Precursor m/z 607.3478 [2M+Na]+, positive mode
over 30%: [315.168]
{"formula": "C16H24N2O3", "instrument": "Bruker timsTOF Pro 2", "collision_energy": "20 eV", "ccs": "237.7"}
